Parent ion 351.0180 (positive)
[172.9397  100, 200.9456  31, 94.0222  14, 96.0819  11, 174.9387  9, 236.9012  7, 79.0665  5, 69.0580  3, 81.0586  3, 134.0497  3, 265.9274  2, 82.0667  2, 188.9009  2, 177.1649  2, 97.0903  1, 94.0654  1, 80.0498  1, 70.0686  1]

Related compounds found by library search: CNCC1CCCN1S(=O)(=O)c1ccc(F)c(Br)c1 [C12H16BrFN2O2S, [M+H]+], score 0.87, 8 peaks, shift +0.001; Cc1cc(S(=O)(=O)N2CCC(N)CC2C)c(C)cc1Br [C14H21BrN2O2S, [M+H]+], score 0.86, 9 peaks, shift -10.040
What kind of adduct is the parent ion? [M+H]+
Mass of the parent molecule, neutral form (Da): 350.0100
So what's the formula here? C12H16BrFN2O2S
Fragment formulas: 172.9397 C6H3BrF+; 96.0819 C6H10N+; 94.0222 C6H3F+
Translate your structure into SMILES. NCC1CCN(S(=O)(=O)c2cc(Br)ccc2F)CC1
Instrument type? Bruker timsTOF Pro 2
Collision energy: 60 eV
CCS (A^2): 169.8
